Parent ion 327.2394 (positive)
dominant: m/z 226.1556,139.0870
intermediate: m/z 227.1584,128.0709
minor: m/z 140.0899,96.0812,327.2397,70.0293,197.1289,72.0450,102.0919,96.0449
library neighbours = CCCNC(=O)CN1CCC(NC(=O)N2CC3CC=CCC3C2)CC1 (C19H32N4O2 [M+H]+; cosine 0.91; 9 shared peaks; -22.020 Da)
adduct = [M+H]+
formula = C16H30N4O3
precursor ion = C16H31N4O3+
fragments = 226.1556 C11H20N3O2+, 139.0870 C7H11N2O+, 128.0709 C6H10NO2+, 96.0812 C6H10N+, 70.0293 C3H4NO+
smiles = CCCNC(=O)CN1CCC(NC(=O)N2CCOCC2C)CC1
instrument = Bruker timsTOF Pro 2
collision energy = stepped 20/40/60 eV
ccs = 187.0
